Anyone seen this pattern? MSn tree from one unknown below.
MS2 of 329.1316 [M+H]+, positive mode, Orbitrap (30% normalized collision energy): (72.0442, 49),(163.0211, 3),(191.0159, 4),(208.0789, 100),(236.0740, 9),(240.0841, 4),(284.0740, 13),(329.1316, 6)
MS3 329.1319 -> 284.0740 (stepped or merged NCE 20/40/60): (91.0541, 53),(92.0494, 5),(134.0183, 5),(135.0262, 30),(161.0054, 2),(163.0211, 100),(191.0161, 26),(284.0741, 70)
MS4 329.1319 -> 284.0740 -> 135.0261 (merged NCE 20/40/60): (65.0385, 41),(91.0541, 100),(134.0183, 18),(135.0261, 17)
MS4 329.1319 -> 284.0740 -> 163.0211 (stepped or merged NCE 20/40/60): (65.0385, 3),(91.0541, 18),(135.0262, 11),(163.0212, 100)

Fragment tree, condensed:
C18H21N2O2S+ -(C2H7N)-> C16H14NO2S+ -(C8H7NO2)-> C8H7S+
C18H21N2O2S+ -(C2H7N)-> C16H14NO2S+ -(C7H7NO)-> C9H7OS+
- Molecular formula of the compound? C18H20N2O2S
- SMILES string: CN(C)C(=O)c1cc2c(s1)CCC(C(=O)Nc1ccccc1)C2
- Assigned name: N2,N2-DIMETHYL-N5-PHENYL-4,5,6,7-TETRAHYDRO-1-BENZOTHIOPHENE-2,5-DICARBOXAMIDE
